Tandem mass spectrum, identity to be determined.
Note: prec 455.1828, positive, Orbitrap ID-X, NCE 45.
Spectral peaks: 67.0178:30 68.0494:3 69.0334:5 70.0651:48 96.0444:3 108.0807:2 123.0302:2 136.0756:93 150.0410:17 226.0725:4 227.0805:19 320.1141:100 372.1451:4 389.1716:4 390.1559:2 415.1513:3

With [M+H]+ as the ion type, we get M = 455.1828 - 1.0073 = 454.1755.
Candidate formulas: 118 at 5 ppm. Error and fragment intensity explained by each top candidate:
C16H24FN10O3P +0.2 ppm, 100%
C25H22N6O3 +0.4 ppm, 100%
C25H30N2O2S2 +1.4 ppm, 100%
Fragment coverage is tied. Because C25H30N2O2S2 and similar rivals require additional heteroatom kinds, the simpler C25H22N6O3 is chosen (+0.4 ppm; RDBE 18).
Identify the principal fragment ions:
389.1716 C21H21N6O2+, loss of C4H2O
320.1141 C17H14N5O2+, loss of C8H9NO
150.0410 C5H4N5O+, loss of C20H19NO2
136.0756 C8H10NO+, loss of C17H13N5O2
70.0651 C4H8N+, loss of C21H15N5O3; pyrrolinium (proline/pyrrolidine immonium)
69.0334 C4H5O+, loss of C21H18N6O2
67.0178 C4H3O+, loss of C21H20N6O2
The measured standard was Tirabrutinib (C25H22N6O3), SMILES c1(=O)n(-c2ccc(Oc3ccccc3)cc2)c2c(N)ncnc2n1C1CCN(C(=O)C#CC)C1.
